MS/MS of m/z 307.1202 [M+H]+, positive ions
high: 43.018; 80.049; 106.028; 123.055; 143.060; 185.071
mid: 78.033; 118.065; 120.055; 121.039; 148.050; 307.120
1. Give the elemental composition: C17H14N4O2
2. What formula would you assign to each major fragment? 185.071 C11H9N2O+; 143.060 C9H7N2+; 123.055 C6H7N2O+; 106.028 C6H4NO+; 80.049 C5H6N+
3. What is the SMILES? CC(=O)c1ccc2[nH]cc(C=NNC(=O)c3ccncc3)c2c1
4. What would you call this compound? N'-[(5-acetyl-1H-indol-3-yl)methylene]isonicotinohydrazide
5. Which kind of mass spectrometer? Orbitrap ID-X
6. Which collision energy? NCE 45%
